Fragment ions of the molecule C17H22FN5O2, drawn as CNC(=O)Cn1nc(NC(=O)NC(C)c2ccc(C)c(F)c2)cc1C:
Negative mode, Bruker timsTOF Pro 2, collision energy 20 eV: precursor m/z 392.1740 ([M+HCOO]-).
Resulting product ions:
dominant: 346.1680, 167.0940
intermediate: 193.0729
minor: 178.0667
CCS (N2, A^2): 200.0
